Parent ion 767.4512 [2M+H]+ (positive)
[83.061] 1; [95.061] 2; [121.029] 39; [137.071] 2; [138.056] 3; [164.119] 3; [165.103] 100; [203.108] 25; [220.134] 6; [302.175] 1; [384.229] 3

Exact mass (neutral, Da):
383.2209
What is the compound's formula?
C22H29N3O3
Substructure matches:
amide, benzene ring, pyrazole
Enter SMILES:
Cn1cc(C2OCCCC2NC(=O)c2ccc(OC3CCCCC3)cc2)cn1
Which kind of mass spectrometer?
Bruker timsTOF Pro 2
Which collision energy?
60 eV
Collision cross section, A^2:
291.3
